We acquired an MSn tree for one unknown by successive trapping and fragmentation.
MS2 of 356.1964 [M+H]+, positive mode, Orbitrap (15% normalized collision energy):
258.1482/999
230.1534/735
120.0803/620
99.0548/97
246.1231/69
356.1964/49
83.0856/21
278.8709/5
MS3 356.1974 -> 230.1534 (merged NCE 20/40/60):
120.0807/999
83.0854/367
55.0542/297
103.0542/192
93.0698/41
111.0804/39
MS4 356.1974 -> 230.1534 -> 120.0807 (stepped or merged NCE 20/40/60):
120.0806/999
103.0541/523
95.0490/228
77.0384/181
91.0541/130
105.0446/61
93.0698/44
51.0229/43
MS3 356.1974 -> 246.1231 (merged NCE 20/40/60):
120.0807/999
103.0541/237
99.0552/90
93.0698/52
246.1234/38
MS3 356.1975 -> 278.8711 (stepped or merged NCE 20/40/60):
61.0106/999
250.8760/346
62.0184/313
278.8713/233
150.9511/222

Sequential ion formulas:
C20H26N3O3+ -(C5H6N2O2)-> C15H20NO+ -(C7H10O)-> C8H10N+
C20H26N3O3+ -(C7H10O)-> C13H16N3O2+
Formula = C20H25N3O3
Smiles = N(C(=O)C(Cc1ccccc1)NC(=O)C1CCCCC1)c1cc(C)on1
